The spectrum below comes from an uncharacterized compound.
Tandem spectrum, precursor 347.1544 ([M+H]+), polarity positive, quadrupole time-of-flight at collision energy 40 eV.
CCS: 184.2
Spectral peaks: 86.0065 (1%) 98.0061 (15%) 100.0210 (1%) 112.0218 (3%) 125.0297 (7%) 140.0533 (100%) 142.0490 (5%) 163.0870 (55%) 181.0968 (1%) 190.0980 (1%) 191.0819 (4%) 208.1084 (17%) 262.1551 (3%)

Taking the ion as [M+H]+, the neutral mass is 347.1544 - 1.0073 = 346.1471 Da.
My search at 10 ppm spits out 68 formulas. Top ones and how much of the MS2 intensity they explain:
C10H22N10S2 +0.3 ppm, 100%
C14H23FN4O3S -1.1 ppm, 100%
C17H22N4O2S +2.2 ppm, 100%
C15H27N2O3PS -2.5 ppm, 100%
C14H20F2N4O4 +5.4 ppm, 100%
Fragment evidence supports C17H22N4O2S and C10H22N10S2 equally; accepted formula C17H22N4O2S at +2.2 ppm with RDBE 9.
Here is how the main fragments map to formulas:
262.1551 C14H20N3O2+, loss of C3H3NS
208.1084 C10H14N3O2+, loss of C7H9NS
191.0819 C10H11N2O2+, loss of C7H12N2S
163.0870 C9H11N2O+, loss of C8H12N2OS
140.0533 C7H10NS+, loss of C10H13N3O2
125.0297 C6H7NS+, loss of C11H16N3O2
112.0218 C5H6NS+, loss of C12H17N3O2
Explained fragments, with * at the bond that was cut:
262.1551 *C(C)(CC)NC(=O)c1cc(N2CCOCC2)ccn1
208.1084 *NC(=O)c1cc(N2CCOCC2)ccn1
191.0819 *C(=O)c1cc(N2CCOCC2)ccn1
163.0870 *c1cc(N2CCOCC2)ccn1
Pretty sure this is c1cnc(C(C)(CC)NC(=O)c2cc(N3CCOCC3)ccn2)s1 - formula checks out as C17H22N4O2S.
